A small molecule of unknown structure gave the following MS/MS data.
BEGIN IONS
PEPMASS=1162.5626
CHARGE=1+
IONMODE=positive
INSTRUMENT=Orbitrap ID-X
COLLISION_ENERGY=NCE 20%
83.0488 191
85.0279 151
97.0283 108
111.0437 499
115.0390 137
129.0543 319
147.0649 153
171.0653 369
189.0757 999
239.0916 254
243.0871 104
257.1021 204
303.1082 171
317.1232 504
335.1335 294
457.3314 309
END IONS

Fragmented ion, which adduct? [M+NH4]+. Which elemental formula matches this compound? C55H84O25. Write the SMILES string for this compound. CC(=O)OC1C(C)OC(OC(=O)C23CCC(C)(C)CC2C2=CCC4C5(C)CC(O)C(OC6OC(C(=O)O)C(O)C(O)C6O)C(C)(C(=O)O)C5CCC4(C)C2(C)CC3)C(OC2OC(C)C(O)C(O)C2O)C1OC1OCC(O)(CO)C1O.
